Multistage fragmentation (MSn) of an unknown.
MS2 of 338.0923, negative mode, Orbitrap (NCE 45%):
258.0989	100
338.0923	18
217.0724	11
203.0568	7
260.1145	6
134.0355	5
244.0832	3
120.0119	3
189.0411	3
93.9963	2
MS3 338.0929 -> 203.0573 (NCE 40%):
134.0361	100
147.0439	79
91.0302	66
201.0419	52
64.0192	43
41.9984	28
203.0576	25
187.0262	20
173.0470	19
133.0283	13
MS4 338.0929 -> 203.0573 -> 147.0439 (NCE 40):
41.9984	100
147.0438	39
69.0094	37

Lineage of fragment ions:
C13H16N5O4S- -(C4H9NO2S)-> C9H7N4O2-
1. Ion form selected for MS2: [M-H]-
2. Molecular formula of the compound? C13H17N5O4S
3. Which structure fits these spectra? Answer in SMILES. CC1CN(C(=O)c2cnc3[nH]c(=O)[nH]c3c2)CCN1S(C)(=O)=O
